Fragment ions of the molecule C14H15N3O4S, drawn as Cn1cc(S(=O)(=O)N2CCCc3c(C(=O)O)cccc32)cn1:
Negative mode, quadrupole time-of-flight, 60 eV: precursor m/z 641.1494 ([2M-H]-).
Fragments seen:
mz,intensity,formula
145.008,999,C4H5N2O2S-
142.992,761,C4H3N2O2S-
185.109,334,
131.074,91,C9H9N-
81.046,90,C4H5N2-
117.996,86,C3H4NO2S-
130.065,86,C9H8N-
132.083,81,C9H10N-
79.030,57,C4H3N2-
130.992,46,C3H3N2O2S-
